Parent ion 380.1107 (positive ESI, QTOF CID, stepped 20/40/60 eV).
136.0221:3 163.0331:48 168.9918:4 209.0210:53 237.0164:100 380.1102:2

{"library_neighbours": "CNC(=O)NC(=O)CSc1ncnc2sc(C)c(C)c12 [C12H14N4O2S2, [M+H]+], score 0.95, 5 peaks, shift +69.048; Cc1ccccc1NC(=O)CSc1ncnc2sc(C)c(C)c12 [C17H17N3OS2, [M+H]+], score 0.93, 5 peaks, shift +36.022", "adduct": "[M+H]+", "candidate_formulas": "C13H18FN3O9 (+1.9 ppm), C17H21N3O3S2 (+2.6 ppm), C18H14FN7S (+5.0 ppm), C9H20F3N7O2S2 (-10.0 ppm); 130 CHNOPSFCl formulas within 10 ppm", "formula": "C17H21N3O3S2", "rdbe": "9", "smiles": "Cc1sc2ncnc(SCC(=O)OCC(=O)NC3CCCC3)c2c1C", "name": "(cyclopentylcarbamoyl)methyl 2-({5,6-dimethylthieno[2,3-d]pyrimidin-4-yl}sulfanyl)acetate"}
